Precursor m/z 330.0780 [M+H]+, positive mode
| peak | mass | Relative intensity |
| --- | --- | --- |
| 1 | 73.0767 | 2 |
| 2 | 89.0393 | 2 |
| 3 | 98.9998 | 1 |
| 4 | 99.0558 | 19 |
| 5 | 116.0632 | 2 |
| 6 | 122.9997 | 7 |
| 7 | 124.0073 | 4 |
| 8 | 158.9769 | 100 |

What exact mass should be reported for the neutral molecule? 329.0698. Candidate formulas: C18H16FNS2 (-0.3 ppm), C14H17Cl2N3O2 (+2.9 ppm), C11H18Cl2F5N (-8.9 ppm); 77 CHNOPSFCl formulas within 10 ppm. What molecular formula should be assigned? C14H17Cl2N3O2. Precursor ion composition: C14H18Cl2N3O2+. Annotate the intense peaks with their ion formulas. 158.9769 C7H5Cl2+; 122.9997 C7H4Cl+; 99.0558 C4H7N2O+. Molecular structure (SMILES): CC(Cc1ccc(Cl)cc1Cl)NC(=O)N1CCNC(=O)C1. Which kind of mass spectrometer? Bruker timsTOF Pro 2. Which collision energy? 60 eV. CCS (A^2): 171.2.
